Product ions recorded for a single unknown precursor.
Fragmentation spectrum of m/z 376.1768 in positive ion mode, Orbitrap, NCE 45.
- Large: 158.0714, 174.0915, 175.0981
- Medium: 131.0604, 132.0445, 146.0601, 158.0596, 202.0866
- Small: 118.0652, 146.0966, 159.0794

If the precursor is [M+H]+, then M = 376.1768 - 1.0073 = 375.1695 Da.
Of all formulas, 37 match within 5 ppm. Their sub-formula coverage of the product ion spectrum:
C21H21N5O2 0.0 ppm, 100%
C12H23FN9O2P -0.3 ppm, 100%
C18H22FN5O3 -3.0 ppm, 100%
Coverage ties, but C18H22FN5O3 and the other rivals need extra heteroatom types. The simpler C21H21N5O2 is right (0.0 ppm; RDBE 14).
Diagnostic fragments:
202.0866 C12H12NO2+, loss of C9H10N4
175.0981 C9H11N4+, loss of C12H11NO2
174.0915 C11H12NO+, loss of C10H10N4O
158.0714 C9H8N3+, loss of C12H14N2O2
158.0596 C10H8NO+, loss of C11H14N4O
146.0966 C10H12N+, loss of C11H10N4O2
146.0601 C9H8NO+, loss of C12H14N4O
132.0445 C8H6NO+, loss of C13H16N4O
131.0604 C8H7N2+, loss of C13H15N3O2
The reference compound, O=C(CCC1Cc2ccccc2NC1=O)NCc1ccc(-n2ccnc2)nc1, has the formula C21H21N5O2.
FYI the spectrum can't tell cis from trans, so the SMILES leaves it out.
